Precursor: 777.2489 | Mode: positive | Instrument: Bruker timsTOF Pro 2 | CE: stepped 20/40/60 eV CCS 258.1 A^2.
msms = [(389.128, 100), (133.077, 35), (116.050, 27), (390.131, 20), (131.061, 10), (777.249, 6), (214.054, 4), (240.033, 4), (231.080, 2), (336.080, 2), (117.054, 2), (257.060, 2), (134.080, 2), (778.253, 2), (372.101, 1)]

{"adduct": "[2M+H]+", "formula": "C18H20N4O4S", "precursor_ion": "C36H41N8O8S2+", "fragments": "133.077 C8H9N2+; 131.061 C8H7N2+; 116.050 C8H6N+", "groups": "methoxy; nitrile; sulfonamide; urea; benzene ring", "smiles": "COc1ccc(CCNC(=O)NCc2ccc(C#N)cc2)cc1S(N)(=O)=O"}
